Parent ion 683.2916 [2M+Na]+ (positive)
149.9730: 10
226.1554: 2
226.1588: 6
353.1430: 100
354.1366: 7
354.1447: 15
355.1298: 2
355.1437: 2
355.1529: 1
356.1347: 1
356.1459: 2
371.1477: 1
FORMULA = C17H22N4OS
FRAGMENTS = 149.9730 C3HN3NaOS+
SMILES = Cc1ccc(CCC2CCN(C(=O)Nc3nncs3)CC2)cc1
NAME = 4-[2-(4-methylphenyl)ethyl]-N-(1,3,4-thiadiazol-2-yl)piperidine-1-carboxamide
INSTRUMENT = Bruker timsTOF Pro 2
COLLISION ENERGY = 40 eV
CCS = 280.2
